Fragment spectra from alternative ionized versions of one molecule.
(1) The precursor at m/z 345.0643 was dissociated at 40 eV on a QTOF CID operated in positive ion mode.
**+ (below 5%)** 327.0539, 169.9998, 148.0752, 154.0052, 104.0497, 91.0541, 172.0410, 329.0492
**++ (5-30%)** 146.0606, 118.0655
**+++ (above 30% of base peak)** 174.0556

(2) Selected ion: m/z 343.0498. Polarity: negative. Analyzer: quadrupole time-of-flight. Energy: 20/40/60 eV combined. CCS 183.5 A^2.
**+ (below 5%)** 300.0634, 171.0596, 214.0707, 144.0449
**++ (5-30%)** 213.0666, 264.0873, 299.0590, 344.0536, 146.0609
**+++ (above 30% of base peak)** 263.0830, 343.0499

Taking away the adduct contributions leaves 344.0570 from 345.0643 as [M+H]+; 344.0571 from 343.0498 as [M-H]-.
Question: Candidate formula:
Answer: C17H13ClN2O4
Question: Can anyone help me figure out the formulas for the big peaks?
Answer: from the [M+H]+ precursor, 327.0539 C17H12ClN2O3+, 174.0556 C10H8NO2+, 146.0606 C9H8NO+, 118.0655 C8H8N+
Question: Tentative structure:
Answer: OC(=O)c1cc(NC(=O)c2ccc3c(c2)CCC(=O)N3)ccc1Cl
